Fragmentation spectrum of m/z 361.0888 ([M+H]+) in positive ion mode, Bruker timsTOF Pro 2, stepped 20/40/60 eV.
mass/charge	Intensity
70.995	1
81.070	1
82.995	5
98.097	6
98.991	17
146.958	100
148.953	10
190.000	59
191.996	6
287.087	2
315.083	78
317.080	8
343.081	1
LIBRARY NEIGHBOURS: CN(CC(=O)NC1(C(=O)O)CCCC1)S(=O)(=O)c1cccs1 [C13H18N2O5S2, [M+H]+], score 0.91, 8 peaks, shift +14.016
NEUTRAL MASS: 360.0814
CANDIDATE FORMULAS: C14H20N2O5S2 (+0.4 ppm), C17H11F3N4O2 (-5.2 ppm), C19H18Cl2N2O (+5.3 ppm), C18H12N6OS (+6.1 ppm); 133 CHNOPSFCl formulas within 10 ppm
FORMULA: C14H20N2O5S2
FRAGMENTS: 315.083 C13H19N2O3S2+; 191.996 C5H6NO5S+; 190.000 C6H8NO2S2+; 146.958 C4H3O2S2+; 98.097 C6H12N+; 82.995 C4H3S+
SMILES: CN(CC(=O)NC1(C(=O)O)CCCCC1)S(=O)(=O)c1cccs1
